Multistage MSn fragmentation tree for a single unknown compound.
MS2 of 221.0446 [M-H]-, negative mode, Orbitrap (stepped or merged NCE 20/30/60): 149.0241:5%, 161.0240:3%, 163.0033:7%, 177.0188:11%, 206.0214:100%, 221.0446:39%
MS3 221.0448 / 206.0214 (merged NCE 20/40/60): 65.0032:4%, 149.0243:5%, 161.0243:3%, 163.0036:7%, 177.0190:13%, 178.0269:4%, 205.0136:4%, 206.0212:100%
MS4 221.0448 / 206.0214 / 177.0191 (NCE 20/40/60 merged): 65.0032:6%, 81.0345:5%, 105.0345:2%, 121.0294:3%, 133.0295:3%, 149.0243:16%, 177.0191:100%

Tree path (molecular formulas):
C11H9O5-, minus CH3 gives C10H6O5-, minus CHO gives C9H5O4-
Empirical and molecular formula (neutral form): C11H10O5. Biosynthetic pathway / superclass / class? Shikimates and Phenylpropanoids / Coumarins / Isocoumarins. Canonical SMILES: COc1c(O)cc2cc(C)oc(=O)c2c1O. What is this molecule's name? Reticulol. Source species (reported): Streptomyces mobaraensis.
